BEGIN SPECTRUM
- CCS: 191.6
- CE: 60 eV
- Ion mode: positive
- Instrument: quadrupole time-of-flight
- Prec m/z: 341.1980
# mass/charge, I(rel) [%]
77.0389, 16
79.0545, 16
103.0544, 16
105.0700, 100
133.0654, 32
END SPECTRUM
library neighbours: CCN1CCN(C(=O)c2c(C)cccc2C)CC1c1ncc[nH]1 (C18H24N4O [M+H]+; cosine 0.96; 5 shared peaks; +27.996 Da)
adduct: [M+H]+
formula: C19H24N4O2
fragments: 133.0654 C9H9O+; 105.0700 C8H9+; 103.0544 C8H7+; 77.0389 C6H5+
diagnostic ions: 77.0389 = phenyl
smiles: Cc1cccc(C(=O)N2CCN(Cc3noc(C4CC4)n3)CC2)c1C
name: 1-[(5-cyclopropyl-1,2,4-oxadiazol-3-yl)methyl]-4-(2,3-dimethylbenzoyl)piperazine
